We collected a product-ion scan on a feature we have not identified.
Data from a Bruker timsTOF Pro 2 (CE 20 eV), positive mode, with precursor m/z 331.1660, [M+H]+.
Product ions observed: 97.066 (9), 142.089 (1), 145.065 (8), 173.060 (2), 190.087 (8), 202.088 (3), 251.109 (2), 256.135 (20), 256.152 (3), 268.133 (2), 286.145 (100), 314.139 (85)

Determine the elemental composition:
C18H22N2O4
Give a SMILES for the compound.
CC(C(=O)NCC1(C(N)=O)CCOCC1)c1cc2ccccc2o1
